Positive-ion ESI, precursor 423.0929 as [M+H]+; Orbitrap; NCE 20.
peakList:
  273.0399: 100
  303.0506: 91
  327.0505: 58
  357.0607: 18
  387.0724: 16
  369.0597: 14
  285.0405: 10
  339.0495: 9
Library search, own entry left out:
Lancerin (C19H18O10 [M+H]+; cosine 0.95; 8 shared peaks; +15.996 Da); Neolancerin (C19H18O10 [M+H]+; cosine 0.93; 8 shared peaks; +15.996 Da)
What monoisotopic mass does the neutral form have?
422.0849
Neutral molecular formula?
C19H18O11
MS2 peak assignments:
327.0505 C17H11O7+, 303.0506 C15H11O7+, 273.0399 C14H9O6+
Compound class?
Benzopyrans / 1-benzopyrans
Metabolite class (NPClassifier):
Shikimates and Phenylpropanoids / Xanthones
Top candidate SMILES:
O=c1c2cc(O)c(O)cc2oc2cc(O)c(C3OC(CO)C(O)C(O)C3O)c(O)c12
What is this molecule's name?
Mangiferin
